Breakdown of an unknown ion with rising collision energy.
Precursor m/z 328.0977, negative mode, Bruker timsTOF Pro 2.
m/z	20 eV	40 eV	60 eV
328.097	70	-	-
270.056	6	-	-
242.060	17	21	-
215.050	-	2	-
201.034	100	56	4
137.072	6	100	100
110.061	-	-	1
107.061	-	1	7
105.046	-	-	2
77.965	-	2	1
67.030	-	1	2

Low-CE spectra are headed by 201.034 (C7H9N2O3S-); high-CE spectra are headed by 137.072 (C7H9N2O-).
Adduct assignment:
[M-H]-
Identify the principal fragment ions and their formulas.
242.060 C9H12N3O3S-; 201.034 C7H9N2O3S-; 137.072 C7H9N2O-
Which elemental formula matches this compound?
C13H19N3O5S
Structure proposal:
C=C(C)CC(NS(=O)(=O)c1cnn(C2CCOC2)c1)C(=O)O
